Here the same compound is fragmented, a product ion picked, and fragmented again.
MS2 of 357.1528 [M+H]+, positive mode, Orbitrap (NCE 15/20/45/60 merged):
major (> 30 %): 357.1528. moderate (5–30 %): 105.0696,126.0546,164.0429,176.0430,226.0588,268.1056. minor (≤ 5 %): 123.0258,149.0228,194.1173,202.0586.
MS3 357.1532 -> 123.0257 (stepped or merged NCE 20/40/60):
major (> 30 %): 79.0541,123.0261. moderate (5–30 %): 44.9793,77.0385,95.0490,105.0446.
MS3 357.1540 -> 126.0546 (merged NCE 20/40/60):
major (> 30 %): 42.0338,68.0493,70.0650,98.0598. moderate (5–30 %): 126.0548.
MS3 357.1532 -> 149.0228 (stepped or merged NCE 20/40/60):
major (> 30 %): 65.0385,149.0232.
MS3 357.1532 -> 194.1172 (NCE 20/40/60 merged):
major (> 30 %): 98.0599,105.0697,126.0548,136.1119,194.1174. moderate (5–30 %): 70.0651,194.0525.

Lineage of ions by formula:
C16H20F3N4O2+ -(C10H12F3N3)-> C6H8NO2+
C16H20F3N4O2+ -(C5H4F3N3)-> C11H16NO2+
Molecular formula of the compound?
C16H19F3N4O2
What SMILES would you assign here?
CN1CC2(CC3CCC(C2)N3c2nccc(C(F)(F)F)n2)OCC1=O
